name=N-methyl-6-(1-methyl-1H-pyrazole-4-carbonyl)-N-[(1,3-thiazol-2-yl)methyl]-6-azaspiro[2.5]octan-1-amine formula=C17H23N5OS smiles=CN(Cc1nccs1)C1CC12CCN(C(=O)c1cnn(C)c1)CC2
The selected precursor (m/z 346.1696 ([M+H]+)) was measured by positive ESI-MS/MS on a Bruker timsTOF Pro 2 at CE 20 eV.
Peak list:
109.0401 | 0.697 [C5H5N2O+]
110.0966 | 0.027 [C7H12N+]
141.0488 | 0.084 [C6H9N2S+]
171.0924 | 0.040
204.1138 | 0.036 [C11H14N3O+]
218.1293 | 0.750 [C12H16N3O+]
220.1411 | 0.030
261.1714 | 0.451 [C14H21N4O+]
346.1704 | 1.000 [C17H24N5OS+]
Ion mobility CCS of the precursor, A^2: 177.7
